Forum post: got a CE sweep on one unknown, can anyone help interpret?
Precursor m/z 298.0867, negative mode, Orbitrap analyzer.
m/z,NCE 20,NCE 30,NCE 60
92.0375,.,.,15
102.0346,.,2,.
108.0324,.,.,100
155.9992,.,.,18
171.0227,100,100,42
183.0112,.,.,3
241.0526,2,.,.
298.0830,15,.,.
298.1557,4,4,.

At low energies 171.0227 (C6H7N2O2S-) dominates the spectrum; 108.0324 (C5H4N2O-) does so at high energies.
ADDUCT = [M-H]-
FRAGMENTS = 171.0227 C6H7N2O2S-; 155.9992 C5H4N2O2S-; 108.0324 C5H4N2O-; 92.0375 C5H4N2-
FORMULA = C12H17N3O4S
SMILES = C1CC(NC(=O)Nc2ccc(S(C)(=O)=O)nc2)CCO1
